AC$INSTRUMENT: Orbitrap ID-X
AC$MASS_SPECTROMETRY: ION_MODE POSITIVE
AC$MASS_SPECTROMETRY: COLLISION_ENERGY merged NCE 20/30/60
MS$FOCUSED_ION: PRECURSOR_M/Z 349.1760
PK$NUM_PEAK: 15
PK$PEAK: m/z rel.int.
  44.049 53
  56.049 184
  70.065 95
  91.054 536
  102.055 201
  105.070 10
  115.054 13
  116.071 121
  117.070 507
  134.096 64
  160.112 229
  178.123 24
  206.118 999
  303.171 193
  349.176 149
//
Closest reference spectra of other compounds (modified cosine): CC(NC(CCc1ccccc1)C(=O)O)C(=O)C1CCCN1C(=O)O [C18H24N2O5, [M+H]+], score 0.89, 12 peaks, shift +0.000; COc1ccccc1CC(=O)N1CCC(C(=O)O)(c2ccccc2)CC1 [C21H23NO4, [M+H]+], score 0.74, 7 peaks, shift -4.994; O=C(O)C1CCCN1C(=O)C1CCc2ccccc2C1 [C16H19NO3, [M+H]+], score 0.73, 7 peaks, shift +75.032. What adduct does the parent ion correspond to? [M+H]+. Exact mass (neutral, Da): 348.1685. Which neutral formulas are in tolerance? C18H24N2O5 (+0.6 ppm), C16H29O6P (-4.2 ppm), C13H24F4N2O4 (+4.3 ppm), C19H25FN2OS (+4.5 ppm); 28 CHNOPSFCl formulas within 5 ppm. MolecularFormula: C18H24N2O5. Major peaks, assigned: 206.118 C12H16NO2+, 117.070 C9H9+, 91.054 C7H7+. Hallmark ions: 91.054 = benzyl/tropylium; 70.065 = pyrrolinium (proline/pyrrolidine immonium). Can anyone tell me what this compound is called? Enalaprilat. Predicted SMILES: CC(NC(CCc1ccccc1)C(=O)O)C(=O)N1CCCC1C(=O)O.
